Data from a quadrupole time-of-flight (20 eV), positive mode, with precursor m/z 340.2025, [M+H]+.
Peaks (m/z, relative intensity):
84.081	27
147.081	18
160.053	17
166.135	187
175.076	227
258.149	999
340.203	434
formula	C20H25N3O2
smiles	n1(CC2CCCN2C(=O)C2CC2c2ccc(OC)cc2)cc(C)cn1
name	1-({1-[2-(4-methoxyphenyl)cyclopropanecarbonyl]pyrrolidin-2-yl}methyl)-4-methyl-1H-pyrazole
